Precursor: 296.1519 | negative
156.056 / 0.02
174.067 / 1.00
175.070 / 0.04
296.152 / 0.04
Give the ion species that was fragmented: [M-H]-
What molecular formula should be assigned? C16H19N5O
Give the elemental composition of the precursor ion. C16H18N5O-
Peak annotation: 174.067 C9H8N3O-
Structure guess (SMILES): CC(C)C(NC(=O)CNc1ccc(C#N)cc1)c1ncc[nH]1
Which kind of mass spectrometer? Bruker timsTOF Pro 2
Which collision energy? 20 eV
CCS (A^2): 176.9
